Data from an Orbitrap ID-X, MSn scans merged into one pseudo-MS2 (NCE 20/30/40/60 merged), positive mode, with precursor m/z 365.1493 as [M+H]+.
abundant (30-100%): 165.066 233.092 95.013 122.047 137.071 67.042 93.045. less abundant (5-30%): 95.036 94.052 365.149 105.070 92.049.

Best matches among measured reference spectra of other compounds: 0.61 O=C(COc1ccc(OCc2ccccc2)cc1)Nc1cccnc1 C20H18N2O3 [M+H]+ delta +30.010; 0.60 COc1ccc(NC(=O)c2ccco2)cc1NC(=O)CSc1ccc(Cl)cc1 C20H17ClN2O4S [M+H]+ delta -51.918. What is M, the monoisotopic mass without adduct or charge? 364.1423. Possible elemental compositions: C21H20N2O4 (-0.8 ppm), C12H22FN6O4P (-1.1 ppm), C11H26FN2O8P (+2.6 ppm), C22H16N6 (-4.5 ppm); 44 CHNOPSFCl formulas within 5 ppm. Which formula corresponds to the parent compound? C21H20N2O4. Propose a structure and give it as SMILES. COc1ccc(NC(=O)CCc2ccccc2)cc1NC(=O)c1ccco1.
